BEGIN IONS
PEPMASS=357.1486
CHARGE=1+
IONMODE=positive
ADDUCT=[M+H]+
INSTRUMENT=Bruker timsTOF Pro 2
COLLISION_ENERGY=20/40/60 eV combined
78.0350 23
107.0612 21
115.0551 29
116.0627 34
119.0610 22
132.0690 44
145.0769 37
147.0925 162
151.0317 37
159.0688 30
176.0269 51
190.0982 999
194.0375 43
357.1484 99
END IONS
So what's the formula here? C19H21ClN4O. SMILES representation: O=C(NC1CCN(c2ccccn2)C1)N1CCc2c(Cl)cccc2C1.
